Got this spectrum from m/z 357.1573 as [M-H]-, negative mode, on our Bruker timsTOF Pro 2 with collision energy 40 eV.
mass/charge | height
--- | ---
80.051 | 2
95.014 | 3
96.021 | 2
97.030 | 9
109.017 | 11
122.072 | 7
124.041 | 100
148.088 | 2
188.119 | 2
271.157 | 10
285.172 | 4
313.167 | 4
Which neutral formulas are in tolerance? C18H22N4O4 (+1.3 ppm), C14H29F2N2O2PS (-2.7 ppm), C21H24ClFN2 (+9.4 ppm); 67 CHNOPSFCl formulas within 10 ppm
Suggest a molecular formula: C18H22N4O4
Interpreted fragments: 271.157 C15H19N4O-; 124.041 C6H6NO2-; 97.030 C5H5O2-
Degrees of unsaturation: 10
Structure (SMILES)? Cc1cc(N2CCC(N(C)C(=O)c3ccc(C(=O)O)o3)CC2)nc(C)n1
